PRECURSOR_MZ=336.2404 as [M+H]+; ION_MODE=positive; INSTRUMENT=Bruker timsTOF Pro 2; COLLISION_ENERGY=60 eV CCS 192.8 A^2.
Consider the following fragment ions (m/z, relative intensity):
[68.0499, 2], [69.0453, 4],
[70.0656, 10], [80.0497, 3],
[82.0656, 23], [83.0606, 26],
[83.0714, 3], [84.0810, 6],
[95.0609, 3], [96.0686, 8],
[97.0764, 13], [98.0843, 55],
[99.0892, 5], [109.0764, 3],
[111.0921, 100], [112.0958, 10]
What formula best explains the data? C17H29N5O2. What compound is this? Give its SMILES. Cc1noc(CN2CCN(CCC(=O)NC3CCCCC3)CC2)n1. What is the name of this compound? N-cyclohexyl-3-{4-[(3-methyl-1,2,4-oxadiazol-5-yl)methyl]piperazin-1-yl}propanamide.
